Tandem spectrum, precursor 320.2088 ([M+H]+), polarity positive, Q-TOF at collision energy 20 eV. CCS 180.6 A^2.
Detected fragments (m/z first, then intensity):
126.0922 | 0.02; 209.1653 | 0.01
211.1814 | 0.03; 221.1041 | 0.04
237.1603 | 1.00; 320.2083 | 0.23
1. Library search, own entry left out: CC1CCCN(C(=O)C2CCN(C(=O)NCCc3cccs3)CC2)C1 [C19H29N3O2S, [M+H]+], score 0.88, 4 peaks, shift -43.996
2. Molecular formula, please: C16H25N5O2
3. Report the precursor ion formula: C16H26N5O2+
4. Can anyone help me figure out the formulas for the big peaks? 237.1603 C13H21N2O2+; 221.1041 C10H13N4O2+
5. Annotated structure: CC1CCN(C(=O)C2CCCN(C(=O)Nc3cn[nH]c3)C2)CC1
